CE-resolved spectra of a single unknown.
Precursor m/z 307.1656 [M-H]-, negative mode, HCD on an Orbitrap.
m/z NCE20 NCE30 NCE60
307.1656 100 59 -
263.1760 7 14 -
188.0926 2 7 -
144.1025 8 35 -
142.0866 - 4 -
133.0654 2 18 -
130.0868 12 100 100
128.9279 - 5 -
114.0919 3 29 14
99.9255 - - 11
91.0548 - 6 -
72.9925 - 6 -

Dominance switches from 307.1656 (C16H23N2O4-) to 130.0868 (C6H12NO2-) across the collision energy range.
{"fragments": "263.1760 C15H23N2O2-; 144.1025 C7H14NO2-; 133.0654 C9H9O-; 130.0868 C6H12NO2-; 114.0919 C6H12NO-", "formula": "C16H24N2O4", "np_class": "Amino acids and Peptides > Small peptides", "name": "Bestatin", "smiles": "CC(C)CC(NC(=O)C(O)C(N)Cc1ccccc1)C(=O)O", "reported_from": "Streptomyces olivoreticuli, Streptomyces abikoensis"}
